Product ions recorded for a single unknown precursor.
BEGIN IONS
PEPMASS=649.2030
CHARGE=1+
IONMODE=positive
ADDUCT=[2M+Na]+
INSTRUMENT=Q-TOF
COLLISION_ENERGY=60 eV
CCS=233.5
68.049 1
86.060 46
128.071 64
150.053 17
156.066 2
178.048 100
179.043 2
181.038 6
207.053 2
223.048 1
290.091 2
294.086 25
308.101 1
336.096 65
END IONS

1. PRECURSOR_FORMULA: C32H30N6NaO8+
2. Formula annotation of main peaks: 336.096 C16H15N3NaO4+, 128.071 C6H10NO2+, 86.060 C4H8NO+
3. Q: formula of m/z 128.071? C6H10NO2+
4. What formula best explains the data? C16H15N3O4
5. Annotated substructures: amide, alcohol, benzene ring, pyrrolidine, furan
6. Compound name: 1-[(2R,4R)-2-[3-(1-benzofuran-2-yl)-1,2,4-oxadiazol-5-yl]-4-hydroxypyrrolidin-1-yl]ethan-1-one
7. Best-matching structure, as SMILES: CC(=O)N1CC(O)CC1c1nc(-c2cc3ccccc3o2)no1
